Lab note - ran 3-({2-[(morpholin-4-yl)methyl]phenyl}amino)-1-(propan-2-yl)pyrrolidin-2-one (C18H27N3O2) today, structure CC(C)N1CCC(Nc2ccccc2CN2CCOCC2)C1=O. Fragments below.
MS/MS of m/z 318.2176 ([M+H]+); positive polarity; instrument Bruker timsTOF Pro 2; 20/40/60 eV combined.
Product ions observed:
231.1507 100 C14H19N2O+
132.0816 21 C9H10N+
144.0817 16 C10H10N+
189.1032 9 C11H13N2O+
117.0595 8 C8H7N+
318.2185 6 C18H28N3O2+
82.0293 4 C4H4NO+
91.0547 3 C7H7+
115.0551 3 C9H7+
124.0763 2 C7H10NO+
130.0663 2 C9H8N+
CCS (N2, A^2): 174.6
